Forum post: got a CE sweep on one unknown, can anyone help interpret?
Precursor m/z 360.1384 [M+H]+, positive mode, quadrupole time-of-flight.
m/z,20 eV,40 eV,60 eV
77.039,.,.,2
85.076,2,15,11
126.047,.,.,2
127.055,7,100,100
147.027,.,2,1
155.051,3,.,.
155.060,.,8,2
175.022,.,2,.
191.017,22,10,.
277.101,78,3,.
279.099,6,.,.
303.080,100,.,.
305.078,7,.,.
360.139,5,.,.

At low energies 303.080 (C15H15N2O3S+) dominates the spectrum; 127.055 (C10H7+) does so at high energies.
{"fragments": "303.080 C15H15N2O3S+; 277.101 C14H17N2O2S+; 191.017 C10H7O2S+; 127.055 C10H7+; 85.076 C4H9N2+", "formula": "C18H21N3O3S", "smiles": "O=C(NC1CC1)N1CCN(S(=O)(=O)c2ccc3ccccc3c2)CC1"}
